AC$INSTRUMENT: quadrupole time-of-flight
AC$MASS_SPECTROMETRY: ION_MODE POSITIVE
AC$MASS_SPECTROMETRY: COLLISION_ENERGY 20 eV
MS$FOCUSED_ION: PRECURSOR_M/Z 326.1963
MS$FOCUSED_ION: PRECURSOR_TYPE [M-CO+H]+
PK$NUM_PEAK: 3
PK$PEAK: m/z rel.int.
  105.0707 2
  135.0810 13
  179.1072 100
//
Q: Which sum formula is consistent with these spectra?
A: C19H23N5O2
Q: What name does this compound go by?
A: 3-({3-hydroxy-3-[(4-methyl-4H-1,2,4-triazol-3-yl)methyl]piperidin-1-yl}methyl)-1,2-dihydroquinolin-2-one
Q: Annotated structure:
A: Cn1cnnc1CC1(O)CCCN(Cc2cc3ccccc3[nH]c2=O)C1
